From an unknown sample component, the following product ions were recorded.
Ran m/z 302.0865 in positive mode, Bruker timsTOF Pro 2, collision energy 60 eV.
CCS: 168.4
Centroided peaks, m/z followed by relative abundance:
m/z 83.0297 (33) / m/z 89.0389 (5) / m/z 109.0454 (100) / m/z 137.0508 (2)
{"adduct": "[M+H]+", "neutral_mass": "301.0784", "precursor_ion": "C13H17FNO4S+", "diagnostic_ions": "109.0454 = fluorobenzyl", "formula": "C13H16FNO4S", "groups": "carboxylic acid, sulfonamide, benzene ring, aryl fluoride", "smiles": "Cc1cc(S(=O)(=O)N(CC(=O)O)C2CCC2)ccc1F"}
